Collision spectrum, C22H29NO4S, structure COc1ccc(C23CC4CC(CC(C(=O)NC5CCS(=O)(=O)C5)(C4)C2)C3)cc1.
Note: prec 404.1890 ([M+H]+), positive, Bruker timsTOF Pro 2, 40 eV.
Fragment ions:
peak_mz: 81.0698, 91.0545, 93.0701, 105.0698, 107.0856, 121.0652, 133.1017, 134.0730, 147.0814, 149.0969, 161.0966, 173.0963, 185.0971, 199.1124, 241.1592
Height: 3, 3, 22, 4, 3, 22, 6, 3, 9, 18, 3, 2, 51, 17, 100
Collision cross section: 201.7
